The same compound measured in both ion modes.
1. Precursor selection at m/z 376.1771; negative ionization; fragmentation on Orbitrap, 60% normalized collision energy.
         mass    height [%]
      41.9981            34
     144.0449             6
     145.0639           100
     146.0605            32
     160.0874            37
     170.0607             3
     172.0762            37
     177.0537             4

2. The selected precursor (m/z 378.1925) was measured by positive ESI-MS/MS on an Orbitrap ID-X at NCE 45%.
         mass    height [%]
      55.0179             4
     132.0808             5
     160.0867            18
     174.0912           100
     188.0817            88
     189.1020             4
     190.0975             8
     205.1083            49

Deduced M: 377.1844 from 376.1771 as [M-H]-, 377.1852 from 378.1925 as [M+H]+.
- Molecular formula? C21H23N5O2
- Fragment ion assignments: from the [M+H]+ precursor, 205.1083 C10H13N4O+; 190.0975 C10H12N3O+; 188.0817 C10H10N3O+; 174.0912 C11H12NO+; 160.0867 C9H10N3+
- Connectivity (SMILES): Cc1nc2c(cc1C(=O)NC(C)c1ccc3c(c1)CCC(=O)N3)c(C)nn2C
